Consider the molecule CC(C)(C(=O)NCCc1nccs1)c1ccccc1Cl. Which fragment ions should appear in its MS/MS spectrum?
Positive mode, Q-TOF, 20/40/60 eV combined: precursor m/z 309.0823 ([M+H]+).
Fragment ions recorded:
+++, over 30%	112.0219, 125.0159, 153.0472
++, 5 to 30%	198.0686, 309.0825
+, up to 5%	89.0389
CCS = 166.8
